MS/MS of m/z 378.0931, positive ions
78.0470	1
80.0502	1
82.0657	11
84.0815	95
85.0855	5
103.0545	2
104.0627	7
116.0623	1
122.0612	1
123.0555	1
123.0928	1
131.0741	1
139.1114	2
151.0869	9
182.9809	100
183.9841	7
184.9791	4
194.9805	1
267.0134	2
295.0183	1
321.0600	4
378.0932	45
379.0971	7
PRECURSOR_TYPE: [M+H]+. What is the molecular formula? C16H20BrN5O. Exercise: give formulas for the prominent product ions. 182.9809 C8H8Br+, 104.0627 C8H8+, 84.0815 C5H10N+, 82.0657 C5H8N+. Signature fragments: 84.0815 = tetrahydropyridinium (piperidine type). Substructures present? amide, secondary amine, benzene ring, piperidine, aryl bromide. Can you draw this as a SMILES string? Cc1cc(Br)ccc1CNC(=O)c1cn(C2CCNCC2)nn1. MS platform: Bruker timsTOF Pro 2. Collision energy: stepped 20/40/60 eV. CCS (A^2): 198.0.
